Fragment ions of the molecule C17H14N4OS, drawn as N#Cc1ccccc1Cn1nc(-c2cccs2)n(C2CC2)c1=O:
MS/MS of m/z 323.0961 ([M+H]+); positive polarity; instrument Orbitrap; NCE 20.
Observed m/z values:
big peaks (> 30 %):
323.096
mid-size peaks (5–30 %):
116.049
small peaks (≤ 5 %):
156.080 207.046
